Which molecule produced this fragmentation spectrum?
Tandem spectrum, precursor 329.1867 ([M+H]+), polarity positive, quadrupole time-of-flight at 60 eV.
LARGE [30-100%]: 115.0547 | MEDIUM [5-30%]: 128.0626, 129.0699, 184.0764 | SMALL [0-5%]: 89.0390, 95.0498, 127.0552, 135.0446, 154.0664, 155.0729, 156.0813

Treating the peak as [M+H]+ leaves a neutral of 329.1867 - 1.0073 = 328.1794 Da.
The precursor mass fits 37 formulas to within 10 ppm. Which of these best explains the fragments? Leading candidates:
C19H24N2O3 +2.2 ppm, 90%
C17H21FN6 -5.3 ppm, 80%
C12H21FN8O2 +6.9 ppm, 80%
The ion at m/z 135.0446 discriminates the candidates: C19H24N2O3 gives C8H7O2+, while C17H21FN6 offers no subformula.
Best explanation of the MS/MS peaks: C19H24N2O3 (+2.2 ppm, RDBE 9).
Observed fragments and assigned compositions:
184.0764 C12H10NO+, loss of C7H15NO2
156.0813 C11H10N+, loss of C8H15NO3
These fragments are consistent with N-[2-hydroxy-2-(oxan-4-yl)ethyl]-1-methyl-5-phenyl-1H-pyrrole-2-carboxamide, C19H24N2O3 (Cn1c(C(=O)NCC(O)C2CCOCC2)ccc1-c1ccccc1).
